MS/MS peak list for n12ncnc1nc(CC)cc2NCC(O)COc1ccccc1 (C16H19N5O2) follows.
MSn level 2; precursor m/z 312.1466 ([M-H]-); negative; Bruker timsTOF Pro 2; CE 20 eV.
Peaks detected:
93.0346	38	C6H5O-
147.0679	5	C7H7N4-
162.0781	4	C7H8N5-
188.0939	42	C9H10N5-
218.1047	100	C10H12N5O-
312.1464	27	C16H18N5O2-
CCS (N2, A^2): 180.6
